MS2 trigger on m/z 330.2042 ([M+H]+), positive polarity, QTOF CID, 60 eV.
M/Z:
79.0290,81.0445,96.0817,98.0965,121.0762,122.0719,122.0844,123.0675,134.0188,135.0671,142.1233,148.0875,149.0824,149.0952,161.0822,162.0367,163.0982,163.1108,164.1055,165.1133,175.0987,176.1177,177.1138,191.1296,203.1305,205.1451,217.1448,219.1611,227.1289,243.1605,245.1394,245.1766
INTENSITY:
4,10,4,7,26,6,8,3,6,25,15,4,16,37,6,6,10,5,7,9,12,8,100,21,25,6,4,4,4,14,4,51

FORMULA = C16H23N7O
GROUPS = alcohol, piperidine, pyrrolidine, pyrimidine
SMILES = OC1(Cn2ccnn2)CCCN(c2cc(N3CCCC3)ncn2)C1
